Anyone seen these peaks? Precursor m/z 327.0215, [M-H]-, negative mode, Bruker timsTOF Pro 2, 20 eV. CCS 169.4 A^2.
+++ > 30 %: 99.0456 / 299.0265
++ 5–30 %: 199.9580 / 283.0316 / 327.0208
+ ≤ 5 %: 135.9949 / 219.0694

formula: C13H13ClN2O4S
name: 1-(4-chloro-2-cyanobenzenesulfonyl)-3,3-dimethylazetidine-2-carboxylic acid
smiles: CC1(C)CN(S(=O)(=O)c2ccc(Cl)cc2C#N)C1C(=O)O
